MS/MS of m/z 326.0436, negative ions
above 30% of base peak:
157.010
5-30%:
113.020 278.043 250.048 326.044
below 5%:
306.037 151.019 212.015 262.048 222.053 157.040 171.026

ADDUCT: [M-H]-
FORMULA: C15H9F4NO3
NEUTRAL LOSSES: FH (hydrogen fluoride) to 306.037
SMILES: c1c(F)cc(F)cc1NC(=O)COC(=O)c1ccc(F)cc1F
INSTRUMENT: Orbitrap ID-X
COLLISION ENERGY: NCE 20%
